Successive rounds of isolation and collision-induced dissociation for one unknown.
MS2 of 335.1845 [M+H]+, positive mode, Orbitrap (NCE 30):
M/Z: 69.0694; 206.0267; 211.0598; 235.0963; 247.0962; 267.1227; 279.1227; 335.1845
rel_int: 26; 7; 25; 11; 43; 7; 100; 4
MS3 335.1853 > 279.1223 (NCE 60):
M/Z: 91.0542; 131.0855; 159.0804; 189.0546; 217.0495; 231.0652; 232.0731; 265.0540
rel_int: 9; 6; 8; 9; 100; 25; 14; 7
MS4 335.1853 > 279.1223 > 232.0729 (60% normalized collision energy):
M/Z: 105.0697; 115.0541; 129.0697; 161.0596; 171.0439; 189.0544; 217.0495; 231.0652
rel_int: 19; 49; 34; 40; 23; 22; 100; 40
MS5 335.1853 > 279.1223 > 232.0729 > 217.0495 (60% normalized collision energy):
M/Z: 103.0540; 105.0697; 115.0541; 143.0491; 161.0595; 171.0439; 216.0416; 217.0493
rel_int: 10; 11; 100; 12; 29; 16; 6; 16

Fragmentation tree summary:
C19H27O5+ -(C4H8)-> C15H19O5+ -(C2H7O)-> C13H12O4+ -(CH3)-> C12H9O4+
Deduce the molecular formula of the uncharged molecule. C19H26O5. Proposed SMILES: COC(=O)c1c2c(c(OC)c3c1CCC(C)(C)O3)OC(C)(C)CC2.
